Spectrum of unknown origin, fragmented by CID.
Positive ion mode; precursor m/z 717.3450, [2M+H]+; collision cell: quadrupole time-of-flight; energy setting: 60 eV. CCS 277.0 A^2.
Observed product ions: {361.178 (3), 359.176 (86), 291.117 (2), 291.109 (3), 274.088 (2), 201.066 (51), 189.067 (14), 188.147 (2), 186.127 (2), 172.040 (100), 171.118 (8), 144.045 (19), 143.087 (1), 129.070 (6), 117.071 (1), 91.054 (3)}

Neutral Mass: 358.1681
Precursor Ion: C46H45N4O4+
Fragments: 359.176 C23H23N2O2+; 201.066 C11H9N2O2+; 189.067 C10H9N2O2+; 172.040 C10H6NO2+; 171.118 C13H15+; 144.045 C9H6NO+; 129.070 C10H9+
Diagnostic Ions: 91.054 = benzyl/tropylium
Formula: C23H22N2O2
Rdbe: 14
Groups: amide, benzene ring, pyridine, pyrrolidine
Smiles: O=C(c1cc2ccccc2c(=O)[nH]1)N1CC(c2ccccc2)C2CCCC21
